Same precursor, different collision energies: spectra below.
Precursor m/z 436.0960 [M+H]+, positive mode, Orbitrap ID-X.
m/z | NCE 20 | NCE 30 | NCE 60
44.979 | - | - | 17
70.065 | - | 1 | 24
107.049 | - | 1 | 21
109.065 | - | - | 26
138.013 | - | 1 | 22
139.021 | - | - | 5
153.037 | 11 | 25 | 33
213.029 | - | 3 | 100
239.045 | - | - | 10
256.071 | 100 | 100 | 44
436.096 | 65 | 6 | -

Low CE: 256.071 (C11H12F2N3S+) most intense. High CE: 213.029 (C9H7F2N2S+) most intense.
{"fragments": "256.071 C11H12F2N3S+, 213.029 C9H7F2N2S+, 153.037 C8H9OS+, 109.065 C7H9O+, 107.049 C7H7O+, 70.065 C4H8N+, 44.979 CHS+", "formula": "C20H19F2N3O2S2", "smiles": "COc1ccc(SCC(=O)N2CCN(c3nc4c(F)cc(F)cc4s3)CC2)cc1"}
